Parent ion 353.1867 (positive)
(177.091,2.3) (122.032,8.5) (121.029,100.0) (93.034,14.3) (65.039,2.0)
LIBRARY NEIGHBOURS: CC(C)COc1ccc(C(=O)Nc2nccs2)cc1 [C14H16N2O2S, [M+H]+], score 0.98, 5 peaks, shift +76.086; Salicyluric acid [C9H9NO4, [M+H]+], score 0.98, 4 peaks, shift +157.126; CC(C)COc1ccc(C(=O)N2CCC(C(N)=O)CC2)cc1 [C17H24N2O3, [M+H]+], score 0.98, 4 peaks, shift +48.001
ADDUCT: [M+H]+
CANDIDATE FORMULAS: C21H24N2O3 (+2.1 ppm), C13H28N4O5S (+3.9 ppm), C16H24F4N2O2 (+5.8 ppm); 47 CHNOPSFCl formulas within 10 ppm
FORMULA: C21H24N2O3
PRECURSOR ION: C21H25N2O3+
FRAGMENTS: 121.029 C7H5O2+; 93.034 C6H5O+
GROUPS: amide; benzene ring
SMILES: CC(C)COc1ccc(C(=O)Nc2cccc(C(=O)NC3CC3)c2)cc1
INSTRUMENT: Bruker timsTOF Pro 2
COLLISION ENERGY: 60 eV
CCS: 203.2
